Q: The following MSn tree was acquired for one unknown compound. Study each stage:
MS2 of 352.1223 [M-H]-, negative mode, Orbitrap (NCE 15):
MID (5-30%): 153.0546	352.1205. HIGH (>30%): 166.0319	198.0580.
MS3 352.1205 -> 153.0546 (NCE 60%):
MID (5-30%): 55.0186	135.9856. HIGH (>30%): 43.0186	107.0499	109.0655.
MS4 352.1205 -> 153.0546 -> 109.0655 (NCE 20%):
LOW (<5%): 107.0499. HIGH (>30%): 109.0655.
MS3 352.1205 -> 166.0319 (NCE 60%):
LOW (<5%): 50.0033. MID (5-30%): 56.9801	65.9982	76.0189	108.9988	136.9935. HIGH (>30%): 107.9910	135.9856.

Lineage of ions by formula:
C17H22NO5S- -(C9H13NO2S)-> C8H9O3- -(CO2)-> C7H9O-
C17H22NO5S- -(C9H14O4)-> C8H8NOS-
Provide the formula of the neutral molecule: C17H23NO5S
Elucidated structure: C1CCCC(C(=O)Nc2sc(CCC)cc2C(=O)OC)C1C(=O)O
Identified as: 2-({[3-(methoxycarbonyl)-5-propylthien-2-yl]amino}carbonyl)cyclohexanecarboxylic acid
